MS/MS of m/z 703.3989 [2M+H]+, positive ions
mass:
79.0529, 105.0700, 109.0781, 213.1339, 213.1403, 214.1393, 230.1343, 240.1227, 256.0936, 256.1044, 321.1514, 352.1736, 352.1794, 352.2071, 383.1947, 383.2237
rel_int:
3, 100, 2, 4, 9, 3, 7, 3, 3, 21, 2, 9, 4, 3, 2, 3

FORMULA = C21H25N3O2
SMILES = Cc1ccccc1CN(Cc1ccccn1)C(=O)C1CCCCC(=O)N1
INSTRUMENT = Bruker timsTOF Pro 2
COLLISION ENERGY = 60 eV
CCS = 269.3
